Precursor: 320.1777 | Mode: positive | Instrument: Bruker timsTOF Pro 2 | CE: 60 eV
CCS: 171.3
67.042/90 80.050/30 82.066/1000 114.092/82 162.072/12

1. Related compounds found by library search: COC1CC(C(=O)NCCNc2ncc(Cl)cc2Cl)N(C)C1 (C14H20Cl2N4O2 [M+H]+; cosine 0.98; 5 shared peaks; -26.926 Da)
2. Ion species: [M+H]+
3. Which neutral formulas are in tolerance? C9H24ClF2N7O (+1.7 ppm), C17H22FN3O2 (+2.6 ppm), C14H26ClF4N (+4.5 ppm), C14H23F6N (-9.5 ppm); 22 CHNOPSFCl formulas within 10 ppm
4. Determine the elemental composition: C17H22FN3O2
5. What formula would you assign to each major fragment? 114.092 C6H12NO+, 82.066 C5H8N+, 67.042 C4H5N+
6. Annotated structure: COC1CC(C(=O)NCCc2c[nH]c3ccc(F)cc23)N(C)C1
